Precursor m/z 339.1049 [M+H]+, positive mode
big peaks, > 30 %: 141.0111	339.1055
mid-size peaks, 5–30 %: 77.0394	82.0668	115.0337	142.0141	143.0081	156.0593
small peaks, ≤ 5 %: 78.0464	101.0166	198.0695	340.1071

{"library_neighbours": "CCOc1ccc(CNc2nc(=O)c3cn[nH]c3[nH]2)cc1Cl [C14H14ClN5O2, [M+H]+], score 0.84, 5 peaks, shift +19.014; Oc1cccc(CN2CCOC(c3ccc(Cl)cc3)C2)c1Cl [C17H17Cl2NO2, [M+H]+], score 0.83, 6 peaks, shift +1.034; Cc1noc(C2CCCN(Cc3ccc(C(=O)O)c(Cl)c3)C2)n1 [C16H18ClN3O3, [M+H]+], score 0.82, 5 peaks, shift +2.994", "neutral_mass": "338.0968", "formula": "C15H19ClN4OS", "precursor_ion": "C15H20ClN4OS+", "fragments": "156.0593 C6H10N3S+; 82.0668 C5H8N+; 77.0394 C6H5+", "rdbe": "8", "smiles": "Cc1nsc(N2CCCN(Cc3cc(O)cc(Cl)c3)CC2)n1", "instrument": "Bruker timsTOF Pro 2", "collision_energy": "20/40/60 eV combined", "ccs": "173.9"}
